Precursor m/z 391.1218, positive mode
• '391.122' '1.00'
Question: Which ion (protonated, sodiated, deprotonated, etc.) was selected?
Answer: [M+H]+
Question: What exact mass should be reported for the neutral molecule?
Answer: 390.1150
Question: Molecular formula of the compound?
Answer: C21H18N4O2S
Question: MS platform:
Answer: Orbitrap ID-X
Question: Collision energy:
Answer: 20% (normalized)
